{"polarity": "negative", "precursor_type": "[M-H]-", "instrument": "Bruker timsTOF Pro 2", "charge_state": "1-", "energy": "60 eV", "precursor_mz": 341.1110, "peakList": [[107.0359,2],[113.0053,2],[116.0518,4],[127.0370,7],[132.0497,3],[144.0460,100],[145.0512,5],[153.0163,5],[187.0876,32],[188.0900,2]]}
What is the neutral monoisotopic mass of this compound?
342.1180
Formula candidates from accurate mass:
C19H16F2N2O2 (+0.9 ppm), C14H16F6N2O (+4.7 ppm), C17H15F5N2 (+8.0 ppm); 78 CHNOPSFCl formulas within 10 ppm
Molecular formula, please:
C19H16F2N2O2
Q: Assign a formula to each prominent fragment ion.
187.0876 C11H11N2O-; 144.0460 C9H6NO-; 127.0370 C7H5F2-
What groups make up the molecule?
amide, lactam, benzene ring, pyrrolidine, aryl fluoride
Structure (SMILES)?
O=C(Cc1cc(F)ccc1F)N1CCC2(C1)C(=O)Nc1ccccc12
